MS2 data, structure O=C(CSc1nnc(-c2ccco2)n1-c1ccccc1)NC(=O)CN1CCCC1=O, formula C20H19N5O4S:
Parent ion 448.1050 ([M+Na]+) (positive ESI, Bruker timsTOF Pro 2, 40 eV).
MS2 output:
148.037, 151 "C6H7NNaO2+"
165.063, 141 "C6H10N2NaO2+"
166.048, 221
234.065, 396
237.033, 329
265.031, 145
266.037, 95 "C12H9N3NaOS+"
305.048, 521 "C16H9N4OS+"
306.032, 1000 "C14H9N3NaO2S+"
323.059, 637 "C16H11N4O2S+"
324.041, 435
